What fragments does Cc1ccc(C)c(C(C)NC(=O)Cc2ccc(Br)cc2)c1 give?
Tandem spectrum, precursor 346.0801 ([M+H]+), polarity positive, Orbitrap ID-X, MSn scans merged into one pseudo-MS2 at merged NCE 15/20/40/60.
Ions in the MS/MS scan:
strong (>30%): 133.101 [C10H13+] 168.965 [C7H6Br+] 213.986 [C8H9BrNO+] 91.054 [C7H7+]
medium (5-30%): 105.070 [C8H9+] 90.046 [C7H6+] 89.038 [C7H5+] 131.085 [C10H11+] 115.054 [C9H7+] 117.070 [C9H9+] 77.038 [C6H5+] 79.054 [C6H7+] 118.078 [C9H10+] 103.054 [C8H7+] 95.049 65.038
